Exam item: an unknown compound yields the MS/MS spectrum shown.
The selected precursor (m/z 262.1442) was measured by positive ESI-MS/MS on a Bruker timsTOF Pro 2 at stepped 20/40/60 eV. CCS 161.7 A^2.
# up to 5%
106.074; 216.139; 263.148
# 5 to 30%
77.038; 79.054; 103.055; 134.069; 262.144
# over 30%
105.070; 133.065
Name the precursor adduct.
[M+H]+
Exact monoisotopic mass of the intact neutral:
261.1365
Composition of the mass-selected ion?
C15H20NO3+
State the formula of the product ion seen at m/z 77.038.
C6H5+
Which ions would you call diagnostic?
77.038 = phenyl
Q: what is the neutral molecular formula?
C15H19NO3
Determine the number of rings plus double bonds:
7
SMILES:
Cc1ccc(C(=O)N2CCC(C)(C(=O)O)C2)cc1C
